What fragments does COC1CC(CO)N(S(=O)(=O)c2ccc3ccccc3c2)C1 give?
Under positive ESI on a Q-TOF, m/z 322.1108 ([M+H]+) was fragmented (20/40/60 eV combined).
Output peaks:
77.0399[2] <C6H5+>
80.0507[3] <C5H6N+>
82.0665[13] <C5H8N+>
100.0768[4] <C5H10NO+>
113.0846[4] <C6H11NO+>
114.0923[6] <C6H12NO+>
126.0474[2] <C10H6+>
127.0553[100] <C10H7+>
155.0613[5]
175.0220[5] <C10H7OS+>
191.0168[16] <C10H7O2S+>
272.0746[5] <C15H14NO2S+>
290.0858[22] <C15H16NO3S+>
304.1016[9] <C16H18NO3S+>
322.1116[15] <C16H20NO4S+>
